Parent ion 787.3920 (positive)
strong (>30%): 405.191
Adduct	[2M+Na]+
Formula	C21H26N4O3
Fragments	405.191 C21H26N4NaO3+
Instrument	Bruker timsTOF Pro 2
Collision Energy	20 eV
Ccs	276.3
